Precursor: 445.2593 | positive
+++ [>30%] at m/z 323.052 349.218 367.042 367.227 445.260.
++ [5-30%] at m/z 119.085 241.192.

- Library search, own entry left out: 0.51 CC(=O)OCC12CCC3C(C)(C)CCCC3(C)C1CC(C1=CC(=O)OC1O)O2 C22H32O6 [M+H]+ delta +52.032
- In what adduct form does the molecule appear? [M+H]+
- Formula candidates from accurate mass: C21H39F3O4S (-0.2 ppm), C27H32N4O2 (-1.1 ppm), C26H36O6 (+1.9 ppm), C19H39ClF2N4OS (+4.3 ppm), C21H36F4O5 (+4.8 ppm); 53 CHNOPSFCl formulas within 5 ppm
- Candidate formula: C26H36O6
- Formula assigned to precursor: C26H37O6+
- Fragmentation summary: 367.227 C24H31O3+; 349.218 C24H29O2+; 119.085 C9H11+
- What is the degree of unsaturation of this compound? 9
- Can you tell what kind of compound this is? Steroid lactones
- Canonical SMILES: CC(=O)OC1CC2(O)C3CCC4CC(O)CCC4(C)C3CCC2(C)C1c1ccc(=O)oc1
- So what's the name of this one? Bufotalin
- Which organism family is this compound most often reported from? Bufonidae
- Instrument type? Orbitrap ID-X
- CE: NCE 20%
